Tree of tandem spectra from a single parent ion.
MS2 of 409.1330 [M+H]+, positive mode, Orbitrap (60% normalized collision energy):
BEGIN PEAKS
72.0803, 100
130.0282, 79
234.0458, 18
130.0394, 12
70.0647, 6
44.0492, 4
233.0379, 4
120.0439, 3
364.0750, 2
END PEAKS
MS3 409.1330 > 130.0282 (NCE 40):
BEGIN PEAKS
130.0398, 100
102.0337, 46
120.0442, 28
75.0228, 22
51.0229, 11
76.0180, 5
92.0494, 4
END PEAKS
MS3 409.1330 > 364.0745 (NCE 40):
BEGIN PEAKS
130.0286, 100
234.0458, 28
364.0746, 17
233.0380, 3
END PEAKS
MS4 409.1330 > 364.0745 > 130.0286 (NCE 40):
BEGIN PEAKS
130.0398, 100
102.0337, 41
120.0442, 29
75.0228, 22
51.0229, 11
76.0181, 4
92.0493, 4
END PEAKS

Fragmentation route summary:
C21H21N4O3S+ -(C2H7N)-> C19H14N3O3S+ -(C11H10N2O2S)-> C8H4NO+
What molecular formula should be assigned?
C21H20N4O3S
What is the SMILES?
CN(C)CCN(C(=O)c1ccc(C#N)cc1)c1nc2cc3c(cc2s1)OCCO3
